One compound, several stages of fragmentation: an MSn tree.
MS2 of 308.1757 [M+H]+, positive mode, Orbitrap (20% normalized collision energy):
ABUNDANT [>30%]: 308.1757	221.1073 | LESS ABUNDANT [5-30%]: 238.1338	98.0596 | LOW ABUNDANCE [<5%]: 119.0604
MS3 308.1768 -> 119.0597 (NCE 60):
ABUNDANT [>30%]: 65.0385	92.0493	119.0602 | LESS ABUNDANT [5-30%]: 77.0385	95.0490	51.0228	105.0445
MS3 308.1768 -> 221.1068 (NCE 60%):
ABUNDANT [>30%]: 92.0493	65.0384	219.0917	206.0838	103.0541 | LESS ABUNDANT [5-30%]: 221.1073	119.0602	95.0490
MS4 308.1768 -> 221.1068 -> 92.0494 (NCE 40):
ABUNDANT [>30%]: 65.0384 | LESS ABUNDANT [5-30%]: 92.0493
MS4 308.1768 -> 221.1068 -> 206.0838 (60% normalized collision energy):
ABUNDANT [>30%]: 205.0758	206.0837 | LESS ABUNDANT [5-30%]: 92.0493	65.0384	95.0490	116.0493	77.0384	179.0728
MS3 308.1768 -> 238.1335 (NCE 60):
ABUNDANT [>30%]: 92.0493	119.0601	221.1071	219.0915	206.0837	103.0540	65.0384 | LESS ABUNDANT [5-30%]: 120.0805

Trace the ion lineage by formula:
C19H22N3O+ -(C12H15NO)-> C7H7N2+
C19H22N3O+ -(C4H9NO)-> C15H13N2+ -(C9H7N)-> C6H6N+
C19H22N3O+ -(C4H9NO)-> C15H13N2+ -(CH3)-> C14H10N2+
C19H22N3O+ -(C4H6O)-> C15H16N3+
1. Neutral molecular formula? C19H21N3O
2. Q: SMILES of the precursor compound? c1cccc(CC(NC(=O)C(C)C)c2nc3ccccc3[nH]2)c1
